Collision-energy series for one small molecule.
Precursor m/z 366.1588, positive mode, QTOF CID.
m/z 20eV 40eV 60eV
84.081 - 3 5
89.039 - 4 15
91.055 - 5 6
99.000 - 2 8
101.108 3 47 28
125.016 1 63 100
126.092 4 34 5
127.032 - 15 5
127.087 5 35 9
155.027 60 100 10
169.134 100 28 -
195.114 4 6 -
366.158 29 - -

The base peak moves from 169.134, C9H17N2O+, at the lowest energy to 125.016, C7H6Cl+, at the highest.
Adduct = [M+H]+
Fragments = 169.134 C9H17N2O+, 155.027 C8H8ClO+, 127.087 C6H11N2O+, 127.032 C7H8Cl+, 126.092 C7H12NO+, 125.016 C7H6Cl+, 101.108 C5H13N2+, 89.039 C7H5+
Formula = C18H24ClN3O3
Smiles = COc1ccc(Cl)cc1CNC(=O)N1CCCN(C(=O)C2CC2)CC1
